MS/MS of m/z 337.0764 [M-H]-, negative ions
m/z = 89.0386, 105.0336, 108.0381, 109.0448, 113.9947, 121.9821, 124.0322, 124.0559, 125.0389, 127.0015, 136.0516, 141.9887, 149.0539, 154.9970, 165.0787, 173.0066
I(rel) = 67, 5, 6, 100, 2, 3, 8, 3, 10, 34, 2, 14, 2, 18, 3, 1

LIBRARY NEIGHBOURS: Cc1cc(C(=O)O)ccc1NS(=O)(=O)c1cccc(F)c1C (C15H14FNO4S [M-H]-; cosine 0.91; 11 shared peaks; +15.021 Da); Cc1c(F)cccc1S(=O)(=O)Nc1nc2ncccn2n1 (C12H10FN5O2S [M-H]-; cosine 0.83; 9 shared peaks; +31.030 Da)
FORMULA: C14H15FN4O3S
FRAGMENTS: 154.9970 C7H4FOS-, 127.0015 C6H4FS-, 108.0381 C7H5F-, 89.0386 C7H5-
GROUPS: lactam, sulfonamide, benzene ring, pyrazole, aryl fluoride
SMILES: Cc1c(F)cccc1S(=O)(=O)Nc1cc2n(n1)CCN(C)C2=O
INSTRUMENT: Bruker timsTOF Pro 2
COLLISION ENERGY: 60 eV
CCS: 242.9
